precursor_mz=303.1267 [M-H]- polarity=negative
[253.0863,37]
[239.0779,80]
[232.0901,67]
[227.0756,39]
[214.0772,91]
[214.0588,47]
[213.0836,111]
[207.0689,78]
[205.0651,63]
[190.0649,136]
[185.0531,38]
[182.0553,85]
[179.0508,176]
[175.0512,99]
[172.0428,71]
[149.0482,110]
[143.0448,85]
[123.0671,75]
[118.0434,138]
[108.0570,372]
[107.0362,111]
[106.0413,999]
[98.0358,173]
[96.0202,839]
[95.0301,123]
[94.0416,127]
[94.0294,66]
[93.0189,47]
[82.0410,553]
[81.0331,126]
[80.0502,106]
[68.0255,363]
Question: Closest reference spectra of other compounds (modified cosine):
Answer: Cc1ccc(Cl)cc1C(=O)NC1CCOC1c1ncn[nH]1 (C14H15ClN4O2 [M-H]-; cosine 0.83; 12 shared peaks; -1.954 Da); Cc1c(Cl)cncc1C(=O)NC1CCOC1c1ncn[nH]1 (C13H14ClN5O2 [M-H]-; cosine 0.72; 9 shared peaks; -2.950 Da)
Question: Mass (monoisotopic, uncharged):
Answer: 304.1336
Question: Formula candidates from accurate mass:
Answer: C15H17FN4O2 (+1.4 ppm), C14H21FO6 (+5.8 ppm), C15H20N4OS (-5.9 ppm), C7H22ClFN8S (-6.9 ppm), C17H20O5 (+9.5 ppm); 35 CHNOPSFCl formulas within 10 ppm
Question: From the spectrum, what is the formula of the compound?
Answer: C15H17FN4O2
Question: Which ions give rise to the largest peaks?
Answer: 108.0570 C5H6N3-; 106.0413 C5H4N3-; 96.0202 C3H2N3O-; 82.0410 C3H4N3-; 68.0255 C2H2N3-
Question: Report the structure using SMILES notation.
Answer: CCc1ccc(F)cc1C(=O)NC1CCOC1c1ncn[nH]1
Question: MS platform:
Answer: Bruker timsTOF Pro 2
Question: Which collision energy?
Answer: 60 eV
